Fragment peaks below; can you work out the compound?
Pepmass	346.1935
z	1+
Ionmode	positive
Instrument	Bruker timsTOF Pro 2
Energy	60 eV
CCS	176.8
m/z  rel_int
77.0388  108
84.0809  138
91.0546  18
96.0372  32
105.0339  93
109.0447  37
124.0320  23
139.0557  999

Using [M+H]+, the arithmetic 346.1935 - 1.0073 gives 345.1862 Da for M.
formula_candidates=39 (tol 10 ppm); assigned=C19H24FN3O2; error=+2.8 ppm; rdbe=9
Candidate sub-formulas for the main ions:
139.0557 C8H8FO+, loss of C11H17N3O
109.0447 C7H6F+, loss of C12H19N3O2; fluorobenzyl
105.0339 C7H5O+, loss of C12H20FN3O
96.0372 C6H5F+, loss of C13H20N3O2
84.0809 C5H10N+, loss of C14H15FN2O2
77.0388 C6H5+, loss of C13H20FN3O2; phenyl
Structural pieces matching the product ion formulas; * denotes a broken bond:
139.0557 *Cc1ccc(OC)c(F)c1
109.0447 *Cc1ccc(*)c(F)c1
105.0339 *c1ccc(OC)c(*)c1
96.0372 *c1ccc(*)c(F)c1
The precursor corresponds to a C19H24FN3O2 species with structure COc1ccc(CCC(=O)N2CCCC2Cn2cc(C)cn2)cc1F.
